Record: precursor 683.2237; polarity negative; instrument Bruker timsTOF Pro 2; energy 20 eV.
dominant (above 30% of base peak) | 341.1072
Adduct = [2M-H]-
Formula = C17H18N4O2S
